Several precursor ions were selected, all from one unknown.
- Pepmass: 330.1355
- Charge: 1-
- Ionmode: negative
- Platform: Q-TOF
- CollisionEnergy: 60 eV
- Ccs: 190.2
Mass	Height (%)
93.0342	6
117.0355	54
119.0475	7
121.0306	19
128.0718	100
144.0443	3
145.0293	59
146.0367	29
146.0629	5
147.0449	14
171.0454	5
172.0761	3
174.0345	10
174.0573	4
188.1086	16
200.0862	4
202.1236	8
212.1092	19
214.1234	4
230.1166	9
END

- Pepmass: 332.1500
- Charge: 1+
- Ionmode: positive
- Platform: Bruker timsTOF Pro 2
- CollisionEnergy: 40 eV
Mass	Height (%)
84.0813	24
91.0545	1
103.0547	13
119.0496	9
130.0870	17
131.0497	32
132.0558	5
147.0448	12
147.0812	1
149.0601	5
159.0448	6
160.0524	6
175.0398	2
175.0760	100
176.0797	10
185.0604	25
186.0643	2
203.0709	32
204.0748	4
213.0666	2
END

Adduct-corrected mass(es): 331.1428 from 330.1355 as [M-H]-; 331.1427 from 332.1500 as [M+H]+.
- Chemical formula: C18H21NO5
- Exercise: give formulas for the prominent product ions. from the [M-H]- precursor, 146.0367 C9H6O2-; 145.0293 C9H5O2-; 128.0718 C6H10NO2-; 121.0306 C7H5O2-; 117.0355 C8H5O-
- Report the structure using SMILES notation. O=C(O)C1CCCCN1C(=O)C1CC1c1ccc2c(c1)OCCO2
